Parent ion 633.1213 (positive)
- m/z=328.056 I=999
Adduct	[2M+Na]+
Formula	C14H15N3OS2
Fragments	328.056 C14H15N3NaOS2+
Instrument	Bruker timsTOF Pro 2
Collision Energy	60 eV
Ccs	223.9
